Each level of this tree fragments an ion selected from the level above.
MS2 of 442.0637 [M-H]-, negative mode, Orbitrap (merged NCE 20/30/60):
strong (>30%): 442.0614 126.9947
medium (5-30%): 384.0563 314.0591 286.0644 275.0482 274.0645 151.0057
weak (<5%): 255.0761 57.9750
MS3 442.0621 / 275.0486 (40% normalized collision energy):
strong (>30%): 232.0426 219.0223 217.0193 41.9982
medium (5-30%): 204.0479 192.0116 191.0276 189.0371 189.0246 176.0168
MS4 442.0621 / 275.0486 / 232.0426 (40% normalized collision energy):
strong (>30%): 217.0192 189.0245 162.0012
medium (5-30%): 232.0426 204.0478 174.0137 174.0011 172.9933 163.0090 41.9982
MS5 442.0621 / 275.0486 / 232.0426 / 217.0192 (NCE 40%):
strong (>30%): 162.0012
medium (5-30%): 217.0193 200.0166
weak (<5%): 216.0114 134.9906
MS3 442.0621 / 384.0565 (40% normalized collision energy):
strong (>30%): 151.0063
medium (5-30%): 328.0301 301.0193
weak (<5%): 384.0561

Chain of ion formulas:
C21H17ClN3O4S-, minus C2H2O2 gives C19H15ClN3O2S-
Formula: C21H18ClN3O4S
Class: Benzoxazinones
Smiles: Cc1sc(NC(=O)COc2ccc(Cl)cc2)nc1-c1ccc2c(c1)NC(=O)C(C)O2
